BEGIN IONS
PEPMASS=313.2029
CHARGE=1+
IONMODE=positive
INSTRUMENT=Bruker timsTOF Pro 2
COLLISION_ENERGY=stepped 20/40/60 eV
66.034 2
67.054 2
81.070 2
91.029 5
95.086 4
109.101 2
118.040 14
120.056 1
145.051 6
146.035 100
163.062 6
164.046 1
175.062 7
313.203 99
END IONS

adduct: [M+H]+
neutral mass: 312.1950
precursor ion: C18H25N4O+
fragments: 175.062 C8H7N4O+; 163.062 C7H7N4O+; 146.035 C7H4N3O+; 145.051 C7H5N4+; 118.040 C6H4N3+; 95.086 C7H11+
formula: C18H24N4O
rdbe: 9
groups: amide; pyrrolidine; imidazole; pyrimidine
smiles: O=C(c1cn2cccnc2n1)N1CCCC1CC1CCCCC1
name: 2-(cyclohexylmethyl)-1-{imidazo[1,2-a]pyrimidine-2-carbonyl}pyrrolidine
